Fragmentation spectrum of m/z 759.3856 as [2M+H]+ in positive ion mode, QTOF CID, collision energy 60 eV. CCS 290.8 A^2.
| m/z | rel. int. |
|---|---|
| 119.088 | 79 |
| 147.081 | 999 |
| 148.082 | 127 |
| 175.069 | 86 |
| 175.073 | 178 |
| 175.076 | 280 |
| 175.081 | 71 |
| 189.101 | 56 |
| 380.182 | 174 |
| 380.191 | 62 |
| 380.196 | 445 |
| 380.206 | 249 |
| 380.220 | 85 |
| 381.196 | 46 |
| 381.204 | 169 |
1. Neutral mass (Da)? 379.1896
2. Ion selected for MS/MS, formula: C44H51N6O6+
3. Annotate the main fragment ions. 380.196 C22H26N3O3+; 189.101 C11H13N2O+; 175.076 C11H11O2+; 147.081 C10H11O+
4. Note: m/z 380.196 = C22H26N3O3+
5. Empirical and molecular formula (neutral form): C22H25N3O3
6. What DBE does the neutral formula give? 12
7. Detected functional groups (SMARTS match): amide; methoxy; benzene ring; pyridine; piperidine
8. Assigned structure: COc1ccccc1C1(C(=O)NC2CCN(C(=O)c3ccncc3)CC2)CC1
